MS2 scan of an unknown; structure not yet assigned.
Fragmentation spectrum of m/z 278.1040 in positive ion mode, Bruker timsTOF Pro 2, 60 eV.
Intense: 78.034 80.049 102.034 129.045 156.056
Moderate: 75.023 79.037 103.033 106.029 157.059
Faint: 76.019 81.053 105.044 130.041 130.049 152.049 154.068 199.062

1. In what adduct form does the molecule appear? [M+H]+
2. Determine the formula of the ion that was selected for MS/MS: C15H12N5O+
3. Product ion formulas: 199.062 C10H7N4O+, 156.056 C9H6N3+, 106.029 C6H4NO+, 80.049 C5H6N+, 78.034 C5H4N+, 76.019 C5H2N+
4. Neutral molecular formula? C15H11N5O
5. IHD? 13
6. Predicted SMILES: O=C(Nc1ccc(-c2cncnc2)cn1)c1cccnc1
